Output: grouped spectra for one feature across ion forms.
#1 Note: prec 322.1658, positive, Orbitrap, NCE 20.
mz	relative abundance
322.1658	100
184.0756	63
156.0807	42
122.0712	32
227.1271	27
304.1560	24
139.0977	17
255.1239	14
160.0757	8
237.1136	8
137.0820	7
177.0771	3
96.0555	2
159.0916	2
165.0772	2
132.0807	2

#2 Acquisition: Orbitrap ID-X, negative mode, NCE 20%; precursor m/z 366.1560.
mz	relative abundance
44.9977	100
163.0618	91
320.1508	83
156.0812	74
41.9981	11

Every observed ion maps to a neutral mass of 321.1585 from 322.1658 as [M+H]+, 321.1578 from 366.1560 as [M+HCOO]-.
Q: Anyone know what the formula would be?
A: C18H19N5O
Q: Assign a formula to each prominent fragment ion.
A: from the [M+H]+ precursor, 304.1560 C18H18N5+, 184.0756 C12H10NO+, 156.0807 C11H10N+, 139.0977 C6H11N4+, 122.0712 C6H8N3+
Q: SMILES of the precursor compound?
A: O=C(NCCNc1ncccn1)C(c1ccccc1)n1cccc1
